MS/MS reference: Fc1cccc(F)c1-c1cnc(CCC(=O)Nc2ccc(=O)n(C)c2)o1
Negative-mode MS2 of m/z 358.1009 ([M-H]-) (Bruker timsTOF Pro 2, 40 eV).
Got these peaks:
strong (>30%): 149.0279 188.0522 [C11H7FNO-]
medium (5-30%): 93.0148 [C6H2F-] 108.0332 [C5H4N2O-] 113.0201 [C6H3F2-] 123.0554 [C6H7N2O-]
weak (<5%): 160.0564 [C10H7FN-] 162.0360 [C9H5FNO-] 180.0258 189.0673
